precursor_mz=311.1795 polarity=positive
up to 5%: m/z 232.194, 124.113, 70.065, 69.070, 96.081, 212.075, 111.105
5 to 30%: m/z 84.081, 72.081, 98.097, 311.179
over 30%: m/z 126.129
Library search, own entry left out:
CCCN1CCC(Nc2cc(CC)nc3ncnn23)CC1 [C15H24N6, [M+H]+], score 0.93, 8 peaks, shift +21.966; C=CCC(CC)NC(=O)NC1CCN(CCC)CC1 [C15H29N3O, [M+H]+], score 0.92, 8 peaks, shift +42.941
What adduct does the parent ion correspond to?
[M+H]+
If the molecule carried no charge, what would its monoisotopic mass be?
310.1715
Elemental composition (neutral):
C16H26N2O2S
MS2 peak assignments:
232.194 C15H24N2+, 126.129 C8H16N+, 124.113 C8H14N+, 98.097 C6H12N+, 84.081 C5H10N+, 72.081 C4H10N+
Please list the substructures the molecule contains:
sulfone, tertiary amine, aniline nitrogen, benzene ring, piperidine
Enter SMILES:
C1CC(Nc2ccc(C)c(S(C)(=O)=O)c2)CCN1CCC
MS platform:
Bruker timsTOF Pro 2
Which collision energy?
40 eV
Collision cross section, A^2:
173.8
